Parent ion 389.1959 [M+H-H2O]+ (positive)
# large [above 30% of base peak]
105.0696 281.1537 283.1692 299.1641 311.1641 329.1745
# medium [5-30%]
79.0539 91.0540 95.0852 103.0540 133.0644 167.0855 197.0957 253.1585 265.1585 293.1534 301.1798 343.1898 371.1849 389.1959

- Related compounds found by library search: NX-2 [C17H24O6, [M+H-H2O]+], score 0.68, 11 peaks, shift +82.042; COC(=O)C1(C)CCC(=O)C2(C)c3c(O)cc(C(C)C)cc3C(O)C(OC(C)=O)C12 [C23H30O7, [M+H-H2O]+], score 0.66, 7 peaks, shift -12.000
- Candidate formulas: C22H30O7 (+0.1 ppm), C14H28FN8O3P (-3.5 ppm), C12H32Cl2N8O3 (+4.3 ppm), C20H35FO3S2 (-4.9 ppm); 51 CHNOPSFCl formulas within 5 ppm
- Molecular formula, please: C22H30O7
- Compound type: Prenol lipids
- Biosynthetic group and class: Terpenoids / Diterpenoids
- Key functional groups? ester, ketone, alcohol
- Enter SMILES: C=C1C(=O)C23C(O)C1CCC2C12COC3(O)C(O)C1C(C)(C)CCC2OC(C)=O
- Name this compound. Lasiokaurin
- Reported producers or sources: Isodon longitubus, Isodon rugosus, Isodon rubescens, Isodon serra, among others
- MS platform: Orbitrap ID-X, MSn scans merged into one pseudo-MS2
- CE: NCE 15/20/40/60 merged
